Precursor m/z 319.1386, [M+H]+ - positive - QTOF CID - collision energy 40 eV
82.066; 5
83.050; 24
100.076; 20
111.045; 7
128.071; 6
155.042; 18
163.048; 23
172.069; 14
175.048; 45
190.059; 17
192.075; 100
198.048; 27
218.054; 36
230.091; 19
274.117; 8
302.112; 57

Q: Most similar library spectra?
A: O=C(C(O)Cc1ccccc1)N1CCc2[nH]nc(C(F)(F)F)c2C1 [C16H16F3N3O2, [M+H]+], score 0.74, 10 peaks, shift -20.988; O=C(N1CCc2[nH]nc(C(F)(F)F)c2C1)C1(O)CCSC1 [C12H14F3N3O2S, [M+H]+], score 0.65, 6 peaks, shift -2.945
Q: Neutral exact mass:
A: 318.1304
Q: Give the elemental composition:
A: C13H17F3N4O2
Q: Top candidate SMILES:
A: NCC1CCC(C(=O)N2CCc3[nH]nc(C(F)(F)F)c3C2)O1
